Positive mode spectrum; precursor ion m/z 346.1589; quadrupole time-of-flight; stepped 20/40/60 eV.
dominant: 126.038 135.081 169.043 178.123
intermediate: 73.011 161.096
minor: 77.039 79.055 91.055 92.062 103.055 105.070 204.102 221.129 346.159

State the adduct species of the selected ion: [M+H]+
What's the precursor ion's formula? C18H24N3O2S+
Q: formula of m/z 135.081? C9H11O+
To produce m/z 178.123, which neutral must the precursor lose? C7H8N2OS
What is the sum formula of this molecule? C18H23N3O2S
Annotated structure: COc1ccc2c(c1)CCCN(C(=O)NC(C)c1ncc(C)s1)C2
What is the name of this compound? 7-methoxy-N-[1-(5-methyl-1,3-thiazol-2-yl)ethyl]-2,3,4,5-tetrahydro-1H-2-benzazepine-2-carboxamide
